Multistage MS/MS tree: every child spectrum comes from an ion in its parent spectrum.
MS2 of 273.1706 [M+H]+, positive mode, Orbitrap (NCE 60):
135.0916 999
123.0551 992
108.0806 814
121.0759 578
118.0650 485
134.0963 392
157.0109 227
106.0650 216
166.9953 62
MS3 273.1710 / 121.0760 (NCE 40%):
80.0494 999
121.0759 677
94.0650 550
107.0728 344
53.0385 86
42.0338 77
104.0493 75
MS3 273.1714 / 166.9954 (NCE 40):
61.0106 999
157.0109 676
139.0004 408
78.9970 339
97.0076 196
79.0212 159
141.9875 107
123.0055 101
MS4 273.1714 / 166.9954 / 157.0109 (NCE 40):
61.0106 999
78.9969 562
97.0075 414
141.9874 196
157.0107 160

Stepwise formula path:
C15H21N4O+, minus C8H12N2O gives C7H9N2+
{"formula": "C15H20N4O", "smiles": "CCc1cnccc1C(C)NC(=O)c1cc(C)nn1C", "name": "N-[1-(3-ethylpyridin-4-yl)ethyl]-1,3-dimethyl-1H-pyrazole-5-carboxamide"}
